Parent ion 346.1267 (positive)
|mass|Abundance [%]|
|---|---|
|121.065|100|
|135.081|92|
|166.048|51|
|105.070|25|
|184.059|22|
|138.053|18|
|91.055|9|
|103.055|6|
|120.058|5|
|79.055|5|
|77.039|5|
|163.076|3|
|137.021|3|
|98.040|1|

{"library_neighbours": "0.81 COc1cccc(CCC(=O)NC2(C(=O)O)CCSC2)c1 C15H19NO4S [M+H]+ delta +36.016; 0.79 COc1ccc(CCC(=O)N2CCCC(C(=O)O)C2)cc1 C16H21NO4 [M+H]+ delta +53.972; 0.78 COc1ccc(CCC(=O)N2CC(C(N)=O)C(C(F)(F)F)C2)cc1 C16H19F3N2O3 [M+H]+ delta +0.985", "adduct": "[M+H]+", "formula": "C16H18F3NO4", "precursor_ion": "C16H19F3NO4+", "smiles": "COc1cccc(CCC(=O)N2CC(C(=O)O)C(C(F)(F)F)C2)c1", "instrument": "Bruker timsTOF Pro 2", "collision_energy": "40 eV", "ccs": "174.4"}
